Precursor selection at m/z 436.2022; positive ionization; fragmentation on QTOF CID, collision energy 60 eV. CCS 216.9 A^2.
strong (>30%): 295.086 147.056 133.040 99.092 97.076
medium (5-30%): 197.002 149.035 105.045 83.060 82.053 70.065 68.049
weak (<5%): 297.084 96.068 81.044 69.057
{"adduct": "[M+H]+", "neutral_mass": "435.1940", "formula": "C20H29N5O4S", "groups": "amide, tertiary amine, sulfonamide, benzene ring, piperidine, piperazine, imidazole", "smiles": "CC1CC(C)CN(C(=O)CN2CCN(S(=O)(=O)c3ccc4[nH]c(=O)[nH]c4c3)CC2)C1"}
